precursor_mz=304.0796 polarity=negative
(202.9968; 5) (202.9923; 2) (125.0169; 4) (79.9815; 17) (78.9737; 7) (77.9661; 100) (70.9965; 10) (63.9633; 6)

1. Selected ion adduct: [M-H]-
2. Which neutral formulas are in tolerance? C11H19N3O3S2 (+0.3 ppm), C8H15ClF3N5O2 (+0.8 ppm), C9H21FNO5PS (+2.2 ppm), C8H21Cl2N5OS (+8.2 ppm); 50 CHNOPSFCl formulas within 10 ppm
3. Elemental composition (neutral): C11H19N3O3S2
4. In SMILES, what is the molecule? Cc1nc(N(CCCCO)C2CC2)sc1S(N)(=O)=O
5. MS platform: Bruker timsTOF Pro 2
6. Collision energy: 60 eV
7. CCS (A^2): 174.0
